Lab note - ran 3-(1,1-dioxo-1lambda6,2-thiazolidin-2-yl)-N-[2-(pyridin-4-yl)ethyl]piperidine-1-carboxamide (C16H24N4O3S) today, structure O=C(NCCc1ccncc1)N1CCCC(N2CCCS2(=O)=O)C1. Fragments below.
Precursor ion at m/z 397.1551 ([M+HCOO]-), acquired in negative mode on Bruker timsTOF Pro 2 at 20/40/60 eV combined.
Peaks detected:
Small peaks: 91.982 | Mid-size peaks: 92.050, 397.155, 230.130 | Big peaks: 351.149, 120.012
CCS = 191.1
